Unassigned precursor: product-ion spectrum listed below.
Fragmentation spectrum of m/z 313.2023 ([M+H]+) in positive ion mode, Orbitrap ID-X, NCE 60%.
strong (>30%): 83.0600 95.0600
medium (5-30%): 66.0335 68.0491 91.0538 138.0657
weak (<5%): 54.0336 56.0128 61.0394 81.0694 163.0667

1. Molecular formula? C18H24N4O
2. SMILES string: C1CC(NC(=O)NCc2cn[nH]c2C)CCC1c1ccccc1
3. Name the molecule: 3-[(3-methyl-1H-pyrazol-4-yl)methyl]-1-(4-phenylcyclohexyl)urea
